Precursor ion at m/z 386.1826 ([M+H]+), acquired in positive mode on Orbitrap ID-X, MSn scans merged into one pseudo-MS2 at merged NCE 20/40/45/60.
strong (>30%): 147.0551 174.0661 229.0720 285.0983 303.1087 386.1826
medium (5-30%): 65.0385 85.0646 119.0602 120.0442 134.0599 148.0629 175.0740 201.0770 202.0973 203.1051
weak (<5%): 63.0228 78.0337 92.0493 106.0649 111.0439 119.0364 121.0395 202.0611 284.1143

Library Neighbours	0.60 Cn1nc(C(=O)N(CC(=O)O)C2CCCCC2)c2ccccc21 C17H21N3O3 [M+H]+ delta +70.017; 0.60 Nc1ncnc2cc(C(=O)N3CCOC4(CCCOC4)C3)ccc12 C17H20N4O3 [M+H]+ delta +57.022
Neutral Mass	385.1750
Candidate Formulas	C11H25ClFN9O3 (+0.1 ppm), C19H23N5O4 (+0.8 ppm), C14H26F3N5O2S (-1.6 ppm), C17H28FN5S2 (-4.4 ppm); 37 CHNOPSFCl formulas within 5 ppm
Formula	C19H23N5O4
Fragments	285.0983 C14H13N4O3+; 229.0720 C11H9N4O2+; 120.0442 C7H6NO+
Smiles	CCOc1ccc(N2CCn3c2nnc(C(=O)NCC2CCCO2)c3=O)cc1
